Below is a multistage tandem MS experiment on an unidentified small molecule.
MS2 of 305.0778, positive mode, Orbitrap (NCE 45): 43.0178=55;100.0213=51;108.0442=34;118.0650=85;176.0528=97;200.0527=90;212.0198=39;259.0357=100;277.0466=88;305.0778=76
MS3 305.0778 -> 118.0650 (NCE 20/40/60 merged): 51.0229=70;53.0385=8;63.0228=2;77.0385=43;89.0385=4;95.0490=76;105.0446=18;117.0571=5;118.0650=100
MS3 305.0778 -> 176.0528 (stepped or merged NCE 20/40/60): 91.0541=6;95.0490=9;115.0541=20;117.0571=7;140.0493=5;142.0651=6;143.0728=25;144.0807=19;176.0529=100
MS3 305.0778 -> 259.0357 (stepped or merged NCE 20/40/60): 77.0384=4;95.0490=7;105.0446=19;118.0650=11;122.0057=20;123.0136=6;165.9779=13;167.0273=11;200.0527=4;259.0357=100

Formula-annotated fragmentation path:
C15H17N2OS2+ -(C2H6O)-> C13H11N2S2+
Question: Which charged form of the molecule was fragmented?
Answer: [M+H]+
Question: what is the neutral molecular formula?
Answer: C15H16N2OS2
Question: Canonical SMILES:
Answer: CCSc1nc(=S)n(-c2ccccc2)c(C)c1C(C)=O
